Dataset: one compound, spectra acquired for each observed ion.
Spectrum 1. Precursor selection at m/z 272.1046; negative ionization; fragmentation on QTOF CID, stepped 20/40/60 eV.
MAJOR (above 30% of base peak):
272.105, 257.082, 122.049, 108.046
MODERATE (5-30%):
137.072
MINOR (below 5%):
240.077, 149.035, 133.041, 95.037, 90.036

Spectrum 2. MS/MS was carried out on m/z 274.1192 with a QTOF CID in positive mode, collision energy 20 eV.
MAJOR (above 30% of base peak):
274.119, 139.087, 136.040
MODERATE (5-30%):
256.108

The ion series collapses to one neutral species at 273.1119 from 272.1046 as [M-H]-, 273.1119 from 274.1192 as [M+H]+.
Which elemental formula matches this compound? C14H15N3O3. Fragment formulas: from the [M-H]- precursor, 257.082 C13H11N3O3-, 240.077 C13H10N3O2-, 137.072 C7H9N2O-, 122.049 C6H6N2O-, 108.046 C6H6NO-. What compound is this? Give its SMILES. COc1ccc(C)nc1NC(=O)c1ccc(C)[nH]c1=O.
